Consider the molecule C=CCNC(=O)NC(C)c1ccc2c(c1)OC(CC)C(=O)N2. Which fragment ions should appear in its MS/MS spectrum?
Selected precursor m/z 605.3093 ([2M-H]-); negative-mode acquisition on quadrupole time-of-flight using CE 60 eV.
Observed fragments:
{"mz": [202.088,219.115,302.151,134.061,174.091,151.088,144.046,191.119],
 "y": [100,82,60,20,18,9,8,7]}
